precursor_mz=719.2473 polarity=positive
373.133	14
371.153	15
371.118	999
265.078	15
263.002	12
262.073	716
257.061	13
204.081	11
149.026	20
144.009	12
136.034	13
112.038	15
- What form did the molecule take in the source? [2M+Na]+
- Anyone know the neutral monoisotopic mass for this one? 348.1285
- What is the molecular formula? C18H18F2N2O3
- Annotated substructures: amide, benzene ring, aryl fluoride
- Write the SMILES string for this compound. CC(=O)NC(C)C(=O)Nc1ccc(OCc2cccc(F)c2)c(F)c1
- Identify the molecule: 2-acetamido-N-{3-fluoro-4-[(3-fluorophenyl)methoxy]phenyl}propanamide
- Instrument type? Bruker timsTOF Pro 2
- Which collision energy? 60 eV
- Collision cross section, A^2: 243.4
